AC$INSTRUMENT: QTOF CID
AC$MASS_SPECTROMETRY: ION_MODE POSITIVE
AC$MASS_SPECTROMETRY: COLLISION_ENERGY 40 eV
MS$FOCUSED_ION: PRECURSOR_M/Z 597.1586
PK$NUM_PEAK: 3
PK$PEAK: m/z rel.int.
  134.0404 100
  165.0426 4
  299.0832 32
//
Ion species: [2M+H]+. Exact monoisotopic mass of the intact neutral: 298.0754. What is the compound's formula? C16H11FN2O3. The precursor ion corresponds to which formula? C32H23F2N4O6+. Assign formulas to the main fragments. 134.0404 C8H5FN+. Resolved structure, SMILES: O1CC(=O)Nc2c1cccc2OCc1ccc(F)c(C#N)c1.
